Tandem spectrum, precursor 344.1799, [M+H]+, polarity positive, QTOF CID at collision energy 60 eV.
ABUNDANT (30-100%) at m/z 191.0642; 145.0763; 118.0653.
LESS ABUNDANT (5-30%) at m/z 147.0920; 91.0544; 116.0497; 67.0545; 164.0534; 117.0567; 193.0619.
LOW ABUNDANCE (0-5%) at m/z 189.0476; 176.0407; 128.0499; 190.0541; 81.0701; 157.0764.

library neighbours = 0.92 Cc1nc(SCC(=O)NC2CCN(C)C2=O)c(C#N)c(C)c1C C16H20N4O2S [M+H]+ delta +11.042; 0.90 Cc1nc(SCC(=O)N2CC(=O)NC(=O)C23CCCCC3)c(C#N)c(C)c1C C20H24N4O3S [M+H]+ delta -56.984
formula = C19H25N3OS
fragments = 191.0642 C10H11N2S+; 147.0920 C9H11N2+; 145.0763 C9H9N2+; 118.0653 C8H8N+; 91.0544 C7H7+
groups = amide; nitrile; thioether; pyridine
smiles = Cc1nc(SCC(=O)NCCC2=CCCCC2)c(C#N)c(C)c1C
